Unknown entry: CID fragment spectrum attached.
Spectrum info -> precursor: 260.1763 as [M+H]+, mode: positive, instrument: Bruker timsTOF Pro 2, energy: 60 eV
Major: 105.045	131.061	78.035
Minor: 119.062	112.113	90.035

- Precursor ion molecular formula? C15H22N3O+
- Major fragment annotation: 131.061 C8H7N2+
- Any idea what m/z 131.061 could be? C8H7N2+
- Neutral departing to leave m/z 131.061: C7H15NO
- Formula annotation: C15H21N3O
- Count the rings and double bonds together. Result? 7
- Structure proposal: CC(C)(O)C1CCCN1Cc1cn2ccccc2n1
- Library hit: 2-[1-({imidazo[1,2-a]pyridin-2-yl}methyl)pyrrolidin-2-yl]propan-2-ol
